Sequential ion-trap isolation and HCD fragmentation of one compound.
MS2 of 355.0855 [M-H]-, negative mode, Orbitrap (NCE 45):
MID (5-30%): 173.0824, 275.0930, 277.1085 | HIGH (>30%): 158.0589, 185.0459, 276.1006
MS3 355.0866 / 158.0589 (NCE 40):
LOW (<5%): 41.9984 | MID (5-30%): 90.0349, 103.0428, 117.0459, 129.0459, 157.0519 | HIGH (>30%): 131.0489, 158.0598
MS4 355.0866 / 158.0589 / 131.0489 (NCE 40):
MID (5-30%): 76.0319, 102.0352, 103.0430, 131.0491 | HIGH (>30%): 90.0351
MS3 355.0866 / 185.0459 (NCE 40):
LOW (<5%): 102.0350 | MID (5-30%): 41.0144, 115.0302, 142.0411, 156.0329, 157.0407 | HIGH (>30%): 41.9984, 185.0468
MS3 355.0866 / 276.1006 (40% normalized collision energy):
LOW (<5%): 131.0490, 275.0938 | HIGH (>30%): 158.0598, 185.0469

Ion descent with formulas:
C17H15N4O3S-, minus C9H9O3S gives C8H6N4-, minus CHN gives C7H5N3-
C17H15N4O3S-, minus C8H10O2S gives C9H5N4O-
C17H15N4O3S-, minus CH3O2S gives C16H12N4O-
- What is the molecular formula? C17H16N4O3S
- Structure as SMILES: CS(=O)(=O)Cc1ccc(C(=O)Nc2cccc(-c3ncn[nH]3)c2)cc1
